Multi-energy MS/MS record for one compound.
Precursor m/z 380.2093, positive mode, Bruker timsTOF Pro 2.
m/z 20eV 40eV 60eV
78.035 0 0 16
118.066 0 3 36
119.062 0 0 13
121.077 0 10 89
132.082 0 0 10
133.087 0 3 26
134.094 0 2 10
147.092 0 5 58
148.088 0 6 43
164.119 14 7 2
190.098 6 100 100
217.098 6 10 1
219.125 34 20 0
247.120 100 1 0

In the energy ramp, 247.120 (C12H15N4O2+) starts as the base peak and 190.098 (C10H12N3O+) ends as it.
1. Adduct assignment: [M+H]+
2. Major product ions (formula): 247.120 C12H15N4O2+, 219.125 C11H15N4O+, 190.098 C10H12N3O+, 164.119 C9H14N3+, 148.088 C8H10N3+, 147.092 C9H11N2+, 121.077 C7H9N2+, 119.062 C7H7N2+
3. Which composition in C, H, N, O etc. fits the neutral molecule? C21H25N5O2
4. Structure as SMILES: O=C(NCC(=O)N1CCCc2ccccc21)N1CCN(c2ccccn2)CC1
